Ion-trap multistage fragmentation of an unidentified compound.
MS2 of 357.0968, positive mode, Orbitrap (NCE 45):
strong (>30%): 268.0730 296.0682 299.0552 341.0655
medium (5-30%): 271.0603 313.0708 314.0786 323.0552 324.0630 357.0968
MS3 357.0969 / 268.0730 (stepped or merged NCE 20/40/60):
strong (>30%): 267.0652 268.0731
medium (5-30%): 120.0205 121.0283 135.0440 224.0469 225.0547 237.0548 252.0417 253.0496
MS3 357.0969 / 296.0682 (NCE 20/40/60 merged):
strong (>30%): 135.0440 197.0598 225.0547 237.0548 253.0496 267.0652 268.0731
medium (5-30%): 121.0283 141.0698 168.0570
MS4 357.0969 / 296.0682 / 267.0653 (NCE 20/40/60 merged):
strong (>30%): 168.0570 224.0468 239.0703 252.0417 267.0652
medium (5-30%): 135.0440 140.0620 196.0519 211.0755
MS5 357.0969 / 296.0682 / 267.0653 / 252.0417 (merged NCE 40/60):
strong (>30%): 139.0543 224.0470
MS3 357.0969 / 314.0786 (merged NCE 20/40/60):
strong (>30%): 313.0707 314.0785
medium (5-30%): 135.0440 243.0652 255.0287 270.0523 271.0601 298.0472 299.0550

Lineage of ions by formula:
C19H17O7+, minus C3H5O3 gives C16H12O4+
C19H17O7+, minus C2H5O2 gives C17H12O5+, minus CHO gives C16H11O4+, minus CH3 gives C15H8O4+
C19H17O7+, minus C2H3O gives C17H14O6+
Adduct	[M+H]+
Formula	C19H16O7
Smiles	COc1ccc(-c2oc3cc4c(c(OC)c3c(=O)c2OC)OCO4)cc1
